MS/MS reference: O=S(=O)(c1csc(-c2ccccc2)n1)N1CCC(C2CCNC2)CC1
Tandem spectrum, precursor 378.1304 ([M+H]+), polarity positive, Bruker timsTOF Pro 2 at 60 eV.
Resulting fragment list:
82.0652	67	C5H8N+
96.0811	47	C6H10N+
108.0814	14	C7H10N+
116.0500	22
121.0114	45
124.1124	35	C8H14N+
133.0110	15
160.0221	100	C9H6NS+
Collision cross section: 189.6
